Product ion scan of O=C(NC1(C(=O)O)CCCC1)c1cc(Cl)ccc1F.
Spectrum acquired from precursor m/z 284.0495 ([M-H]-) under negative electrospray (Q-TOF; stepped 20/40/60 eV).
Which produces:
128.991 67 C6H3ClF-
151.991 11 C7H3ClNO-
154.051 2 C7H8NO3-
178.007 4 C9H5ClNO-
191.014 9
202.043 3 C12H9ClN-
204.083 4 C12H11FNO-
220.054 88 C12H11ClNO-
236.049 10 C12H11ClNO2-
240.060 5 C12H12ClFNO-
264.044 8 C13H11ClNO3-
284.050 100 C13H12ClFNO3-
Ion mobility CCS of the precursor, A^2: 165.7
